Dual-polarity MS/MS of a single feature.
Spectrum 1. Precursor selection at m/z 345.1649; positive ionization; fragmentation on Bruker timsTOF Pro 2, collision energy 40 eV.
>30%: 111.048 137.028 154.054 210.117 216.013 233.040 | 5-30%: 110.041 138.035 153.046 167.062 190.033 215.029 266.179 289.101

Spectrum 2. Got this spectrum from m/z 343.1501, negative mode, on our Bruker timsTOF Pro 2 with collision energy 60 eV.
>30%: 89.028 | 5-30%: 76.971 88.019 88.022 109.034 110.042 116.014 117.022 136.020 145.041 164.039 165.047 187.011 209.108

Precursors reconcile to 344.1576 from 345.1649 as [M+H]+, 344.1574 from 343.1501 as [M-H]-.
{"formula": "C16H25FN2O3S", "fragments": "from the [M-H]- precursor, 187.011 C7H6FNO2S-; 136.020 C7H3FNO-; 117.022 C7H3NO-; 110.042 C6H5FN-; 88.019 C6H2N-", "smiles": "CC(C)CN(CC(C)C)C(=O)c1ccc(F)c(NS(C)(=O)=O)c1", "name": "4-fluoro-3-methanesulfonamido-N,N-bis(2-methylpropyl)benzamide"}
